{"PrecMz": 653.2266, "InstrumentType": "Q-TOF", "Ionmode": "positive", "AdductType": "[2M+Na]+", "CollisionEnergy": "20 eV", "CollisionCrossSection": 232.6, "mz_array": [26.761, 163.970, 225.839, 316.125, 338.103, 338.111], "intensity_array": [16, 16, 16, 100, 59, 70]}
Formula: C14H16F3N3O2
